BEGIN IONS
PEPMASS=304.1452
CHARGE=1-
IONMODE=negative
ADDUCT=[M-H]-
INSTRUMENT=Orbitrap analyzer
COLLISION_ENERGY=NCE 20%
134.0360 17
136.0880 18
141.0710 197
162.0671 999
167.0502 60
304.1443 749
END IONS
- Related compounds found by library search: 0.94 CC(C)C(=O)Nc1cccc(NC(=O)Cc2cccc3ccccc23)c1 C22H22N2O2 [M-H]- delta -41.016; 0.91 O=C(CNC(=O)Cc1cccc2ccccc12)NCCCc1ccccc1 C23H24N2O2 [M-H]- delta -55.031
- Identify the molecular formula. C19H19N3O
- Rings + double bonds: 12
- Which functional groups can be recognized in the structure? amide, benzene ring, pyrazole
- 2D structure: O=C(Cc1ccc2ccccc2c1)Nc1cc(C2CCC2)[nH]n1
- Common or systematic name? CDK5 inhibitor 20-223
